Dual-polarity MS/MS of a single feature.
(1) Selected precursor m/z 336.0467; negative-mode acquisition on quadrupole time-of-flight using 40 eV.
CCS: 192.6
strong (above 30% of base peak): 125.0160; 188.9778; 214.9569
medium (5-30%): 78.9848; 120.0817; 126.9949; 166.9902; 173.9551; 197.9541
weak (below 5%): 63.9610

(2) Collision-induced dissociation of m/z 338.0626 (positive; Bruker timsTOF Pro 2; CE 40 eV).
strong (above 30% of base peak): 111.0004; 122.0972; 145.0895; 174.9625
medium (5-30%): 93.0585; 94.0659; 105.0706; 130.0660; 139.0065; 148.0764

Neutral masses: 337.0540 from 336.0467 as [M-H]-; 337.0553 from 338.0626 as [M+H]+.
{"formula": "C16H16ClNO3S", "fragments": "from the [M-H]- precursor, 214.9569 C8H4ClO3S-, 197.9541 C8H3ClO2S-, 188.9778 C7H6ClO2S-, 120.0817 C8H10N-, 78.9848 CH3O2S-", "name": "2-(4-chlorobenzenesulfonyl)-N-(4-ethylphenyl)acetamide", "smiles": "CCc1ccc(NC(=O)CS(=O)(=O)c2ccc(Cl)cc2)cc1"}
